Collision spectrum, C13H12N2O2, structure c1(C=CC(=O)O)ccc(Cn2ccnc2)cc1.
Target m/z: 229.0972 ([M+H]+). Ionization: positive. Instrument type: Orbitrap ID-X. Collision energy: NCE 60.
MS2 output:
masses = [161.0600,133.0649,119.0491,115.0542,105.0698,103.0541,91.0541,79.0541,68.9969,55.0177]
heights = [175,62,29,999,105,20,103,31,80,67]
assignment = ["C10H9O2+","C9H9O+","C8H7O+","C9H7+","C8H9+","C8H7+","C7H7+","C6H7+","C3HO2+","C3H3O+"]
